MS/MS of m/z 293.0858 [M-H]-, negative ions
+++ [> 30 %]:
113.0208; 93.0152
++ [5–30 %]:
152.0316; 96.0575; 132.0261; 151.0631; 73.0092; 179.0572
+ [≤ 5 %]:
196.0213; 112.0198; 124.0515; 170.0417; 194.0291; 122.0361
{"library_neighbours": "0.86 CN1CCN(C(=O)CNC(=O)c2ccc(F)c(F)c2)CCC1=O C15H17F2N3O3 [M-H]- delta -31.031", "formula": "C13H12F2N4O2", "fragments": "196.0213 C9H4F2NO2-, 179.0572 C7H7N4O2-, 152.0316 C8H4F2N-, 113.0208 C6H3F2-, 93.0152 C6H2F-", "smiles": "Cn1cc(NC(=O)CNC(=O)c2cc(F)cc(F)c2)cn1", "instrument": "Bruker timsTOF Pro 2", "collision_energy": "40 eV", "ccs": "167.1"}
